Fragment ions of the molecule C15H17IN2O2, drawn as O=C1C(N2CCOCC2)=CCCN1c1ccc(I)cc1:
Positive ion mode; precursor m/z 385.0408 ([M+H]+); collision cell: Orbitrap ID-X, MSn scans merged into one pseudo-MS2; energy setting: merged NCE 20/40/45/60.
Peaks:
55.0542 4 C4H7+
67.0415 2 C4H5N+
82.0649 14 C5H8N+
89.0384 3 C7H5+
94.0649 4 C6H8N+
96.0806 7 C6H10N+
104.0493 2 C7H6N+
105.0571 4 C7H7N+
110.0598 6 C6H8NO+
116.0493 9 C8H6N+
129.0445 7
140.1067 3 C8H14NO+
171.0916 59 C11H11N2+
172.0756 4 C11H10NO+
185.1072 3 C12H13N2+
186.1151 10 C12H14N2+
231.9618 4 C7H7IN+
313.0197 18 C12H14IN2+
341.0143 17 C13H14IN2O+
385.0412 100 C15H18IN2O2+
